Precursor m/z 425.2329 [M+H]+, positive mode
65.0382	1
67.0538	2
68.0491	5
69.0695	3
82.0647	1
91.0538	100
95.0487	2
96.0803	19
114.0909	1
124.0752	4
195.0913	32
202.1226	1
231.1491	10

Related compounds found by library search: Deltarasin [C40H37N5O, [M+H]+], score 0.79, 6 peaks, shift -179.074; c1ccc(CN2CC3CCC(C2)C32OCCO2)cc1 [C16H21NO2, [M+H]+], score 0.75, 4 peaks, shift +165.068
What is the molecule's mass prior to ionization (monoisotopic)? 424.2263
Anyone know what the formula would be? C27H28N4O
Seeing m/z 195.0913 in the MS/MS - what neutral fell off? C14H18N2O
Diagnostic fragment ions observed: 91.0538 = benzyl/tropylium
Which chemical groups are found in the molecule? amide, secondary amine, benzene ring, piperidine, imidazole
Proposed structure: O=C(NCc1ccccc1)C(C1CCNCC1)n1c(-c2ccccc2)nc2ccccc21
Which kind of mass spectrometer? Orbitrap ID-X
Energy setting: 60% (normalized)
